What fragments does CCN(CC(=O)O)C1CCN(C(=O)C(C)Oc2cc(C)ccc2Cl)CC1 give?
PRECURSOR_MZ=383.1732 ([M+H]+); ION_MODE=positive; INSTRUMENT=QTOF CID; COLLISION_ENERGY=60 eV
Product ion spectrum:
MAJOR [above 30% of base peak]: 84.0819 [C5H10N+]	105.0709 [C8H9+]	125.0162 [C7H6Cl+]	134.0733	141.0473 [C8H10Cl+]	169.0420 [C9H10ClO+]. MODERATE [5-30%]: 89.0396 [C7H5+]	133.0657 [C9H9O+].
Ion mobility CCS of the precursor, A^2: 187.3
